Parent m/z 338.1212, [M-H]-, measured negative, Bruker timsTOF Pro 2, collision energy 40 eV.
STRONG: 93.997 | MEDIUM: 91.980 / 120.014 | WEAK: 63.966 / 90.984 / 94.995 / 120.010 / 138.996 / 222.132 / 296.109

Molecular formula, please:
C12H25N3O4S2
Rings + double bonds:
2
Output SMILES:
CNS(=O)(=O)CCCN1CCCC(N2CCCS2(=O)=O)C1
